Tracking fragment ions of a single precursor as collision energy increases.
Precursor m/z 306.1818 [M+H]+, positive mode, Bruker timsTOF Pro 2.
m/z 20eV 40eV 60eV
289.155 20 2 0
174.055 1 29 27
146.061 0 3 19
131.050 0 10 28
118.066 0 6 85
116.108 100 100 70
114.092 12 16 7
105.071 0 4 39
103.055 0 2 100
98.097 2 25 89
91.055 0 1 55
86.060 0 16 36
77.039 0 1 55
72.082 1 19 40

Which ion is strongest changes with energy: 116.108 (C6H14NO+) at the low end, 103.055 (C8H7+) at the high end.
Q: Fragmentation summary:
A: 289.155 C16H21N2O3+, 174.055 C10H8NO2+, 146.061 C9H8NO+, 131.050 C9H7O+, 118.066 C8H8N+, 116.108 C6H14NO+, 114.092 C6H12NO+, 105.071 C8H9+
Q: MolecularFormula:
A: C16H23N3O3
Q: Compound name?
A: N-[2-(3-carbamoylphenyl)ethyl]-2-methyl-1,4-oxazepane-4-carboxamide
Q: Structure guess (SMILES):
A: CC1CN(C(=O)NCCc2cccc(C(N)=O)c2)CCCO1
